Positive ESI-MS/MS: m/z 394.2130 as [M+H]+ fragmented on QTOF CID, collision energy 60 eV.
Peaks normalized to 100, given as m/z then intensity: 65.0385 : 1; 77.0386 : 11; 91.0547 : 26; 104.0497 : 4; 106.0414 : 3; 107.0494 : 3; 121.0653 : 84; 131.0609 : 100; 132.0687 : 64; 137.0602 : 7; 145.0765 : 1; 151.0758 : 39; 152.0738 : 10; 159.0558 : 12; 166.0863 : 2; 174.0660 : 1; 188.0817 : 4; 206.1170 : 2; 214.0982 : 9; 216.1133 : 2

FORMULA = C23H27N3O3
GROUPS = amide, methoxy, benzene ring, pyridine
NAME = N-(cyclobutylmethyl)-N-[(2,4-dimethoxyphenyl)methyl]-2-{1H-pyrrolo[2,3-b]pyridin-3-yl}acetamide
SMILES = c1cc(CN(CC2CCC2)C(=O)Cc2c[nH]c3ncccc23)c(OC)cc1OC
